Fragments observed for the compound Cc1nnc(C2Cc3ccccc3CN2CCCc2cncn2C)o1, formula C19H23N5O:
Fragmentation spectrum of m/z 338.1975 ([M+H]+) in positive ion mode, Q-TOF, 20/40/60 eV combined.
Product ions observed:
95.0614,7[C5H7N2+] 96.0706,14[C5H8N2+] 98.0973,3 109.0772,2[C6H9N2+] 123.0927,5[C7H11N2+] 125.1081,4[C7H13N2+] 130.0661,3[C9H8N+] 146.0973,19[C10H12N+] 254.1667,100[C16H20N3+] 338.1981,7[C19H24N5O+]
